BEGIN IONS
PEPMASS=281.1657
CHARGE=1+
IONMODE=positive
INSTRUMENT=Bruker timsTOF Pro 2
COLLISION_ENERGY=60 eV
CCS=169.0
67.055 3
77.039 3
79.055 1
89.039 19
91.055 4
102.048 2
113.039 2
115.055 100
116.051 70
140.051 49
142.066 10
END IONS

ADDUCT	[M+H-H2O]+
FORMULA	C18H22N2O2
DIAGNOSTIC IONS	77.039 = phenyl
NAME	4-[1-(4-hydroxy-4-methylazepane-1-carbonyl)cyclopropyl]benzonitrile
SMILES	CC1(O)CCCN(C(=O)C2(c3ccc(C#N)cc3)CC2)CC1
